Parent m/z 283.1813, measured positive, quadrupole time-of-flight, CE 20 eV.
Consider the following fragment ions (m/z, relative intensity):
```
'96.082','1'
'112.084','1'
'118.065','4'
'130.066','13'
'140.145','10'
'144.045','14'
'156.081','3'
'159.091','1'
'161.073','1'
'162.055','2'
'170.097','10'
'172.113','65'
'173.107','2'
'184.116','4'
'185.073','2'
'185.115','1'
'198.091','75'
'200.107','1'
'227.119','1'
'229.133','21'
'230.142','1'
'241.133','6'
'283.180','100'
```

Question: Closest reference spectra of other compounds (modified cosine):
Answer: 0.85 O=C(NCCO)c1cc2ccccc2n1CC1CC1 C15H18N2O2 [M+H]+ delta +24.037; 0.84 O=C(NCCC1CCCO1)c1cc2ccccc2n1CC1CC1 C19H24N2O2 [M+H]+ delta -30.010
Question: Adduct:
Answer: [M+H-H2O]+
Question: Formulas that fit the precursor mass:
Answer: C11H24N8S (+0.4 ppm), C9H26FN6O2P (+2.3 ppm), C18H24N2O2 (+2.7 ppm), C11H21FN8O (+7.8 ppm); 17 CHNOPSFCl formulas within 10 ppm
Question: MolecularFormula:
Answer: C18H24N2O2
Question: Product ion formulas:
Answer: 241.133 C15H17N2O+, 229.133 C14H17N2O+, 198.091 C13H12NO+, 172.113 C12H14N+, 170.097 C12H12N+, 144.045 C9H6NO+, 130.066 C9H8N+, 118.065 C8H8N+
Question: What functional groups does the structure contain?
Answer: amide, alcohol, benzene ring, indole
Question: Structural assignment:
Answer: CCC(O)CCNC(=O)c1cc2ccccc2n1CC1CC1
Question: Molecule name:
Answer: 1-(cyclopropylmethyl)-N-(3-hydroxypentyl)-1H-indole-2-carboxamide
